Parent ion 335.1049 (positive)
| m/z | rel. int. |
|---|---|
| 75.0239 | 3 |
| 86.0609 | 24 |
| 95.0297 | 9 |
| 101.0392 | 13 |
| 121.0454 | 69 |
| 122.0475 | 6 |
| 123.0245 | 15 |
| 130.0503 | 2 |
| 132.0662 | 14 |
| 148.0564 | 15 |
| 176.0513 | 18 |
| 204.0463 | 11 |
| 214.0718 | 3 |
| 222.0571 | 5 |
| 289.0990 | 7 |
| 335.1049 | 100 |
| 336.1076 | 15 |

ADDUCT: [M+H]+
FORMULA: C16H15FN2O5
SMILES: O=C(O)C1CN(C(=O)Cc2coc(-c3ccc(F)cc3)n2)CCO1
INSTRUMENT: Bruker timsTOF Pro 2
COLLISION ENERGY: stepped 20/40/60 eV
